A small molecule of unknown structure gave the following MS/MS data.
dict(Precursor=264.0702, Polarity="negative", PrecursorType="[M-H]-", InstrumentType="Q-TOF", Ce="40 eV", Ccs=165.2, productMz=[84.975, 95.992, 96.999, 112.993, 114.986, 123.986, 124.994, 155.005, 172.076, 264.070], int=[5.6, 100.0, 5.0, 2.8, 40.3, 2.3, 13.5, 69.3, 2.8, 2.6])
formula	C13H15NO3S
smiles	COC(=O)c1csc(NC(=O)CC2C=CCC2)c1
